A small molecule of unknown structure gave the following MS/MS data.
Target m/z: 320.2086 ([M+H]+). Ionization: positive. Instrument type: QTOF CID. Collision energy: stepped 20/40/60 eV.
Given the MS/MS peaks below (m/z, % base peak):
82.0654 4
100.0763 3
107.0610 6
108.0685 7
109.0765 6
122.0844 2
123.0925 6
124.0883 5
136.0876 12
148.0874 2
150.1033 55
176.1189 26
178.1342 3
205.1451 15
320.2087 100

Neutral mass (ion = [M+H]+): 320.2086 - 1.0073 = 319.2013 Da.
11 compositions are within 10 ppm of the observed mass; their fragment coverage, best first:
C16H25N5O2 +1.6 ppm, 100%
C14H24F3N5 +9.2 ppm, 70%
C11H23F2N9 -9.8 ppm, 70%
C13H26FN5O3 -2.0 ppm, 22%
Record: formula C16H25N5O2; mass accuracy +1.6 ppm; RDBE 7; chosen by fragment support.
Assign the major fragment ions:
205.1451 C11H17N4+, loss of C5H9NO2
176.1189 C10H14N3+, loss of C6H12N2O2
150.1033 C8H12N3+, loss of C8H14N2O2
136.0876 C7H10N3+, loss of C9H16N2O2
123.0925 C7H11N2+, loss of C9H15N3O2
109.0765 C6H9N2+, loss of C10H17N3O2
108.0685 C6H8N2+, loss of C10H18N3O2
Give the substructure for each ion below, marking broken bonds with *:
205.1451 *CN1CCN(c2cc(C)nc(C)n2)CC1
176.1189 *CCN(CC*)c1cc(C)nc(C)n1
109.0765 *c1cc(C)nc(C)n1
108.0685 *c1cc(C)nc(C)n1
Structure: Cc1cc(N2CCN(CC(=O)N3CCOCC3)CC2)nc(C)n1 (C16H25N5O2).
